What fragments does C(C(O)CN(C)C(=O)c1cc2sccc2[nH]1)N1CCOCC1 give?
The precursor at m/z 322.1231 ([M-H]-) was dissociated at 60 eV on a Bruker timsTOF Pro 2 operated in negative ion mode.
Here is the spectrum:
120.9996 = 728 [C6H3NS-]
122.0077 = 1000 [C6H4NS-]
147.9876 = 26 [C7H2NOS-]
148.9934 = 62 [C7H3NOS-]
150.0018 = 31 [C7H4NOS-]
160.0080 = 22
193.0422 = 63
193.0467 = 25 [C9H9N2OS-]
Collision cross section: 178.3
